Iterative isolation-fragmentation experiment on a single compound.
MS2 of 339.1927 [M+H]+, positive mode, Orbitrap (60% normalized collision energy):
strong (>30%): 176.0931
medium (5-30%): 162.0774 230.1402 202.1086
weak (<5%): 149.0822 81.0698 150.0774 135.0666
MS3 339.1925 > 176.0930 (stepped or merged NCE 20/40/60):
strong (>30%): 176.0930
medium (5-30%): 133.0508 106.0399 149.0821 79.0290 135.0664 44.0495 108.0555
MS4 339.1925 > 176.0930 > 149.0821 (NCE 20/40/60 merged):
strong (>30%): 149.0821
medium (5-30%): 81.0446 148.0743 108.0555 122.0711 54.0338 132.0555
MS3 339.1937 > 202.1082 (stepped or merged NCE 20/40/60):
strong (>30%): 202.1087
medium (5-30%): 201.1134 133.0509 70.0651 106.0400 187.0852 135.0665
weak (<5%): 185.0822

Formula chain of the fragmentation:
C18H23N6O+ -(C10H13NO)-> C8H10N5+ -(CHN)-> C7H9N4+
C18H23N6O+ -(C8H11NO)-> C10H12N5+
1. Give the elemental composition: C18H22N6O
2. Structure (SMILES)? Cc1cccc(OCC2CCCN(c3ncnc4c3ncn4C)C2)n1
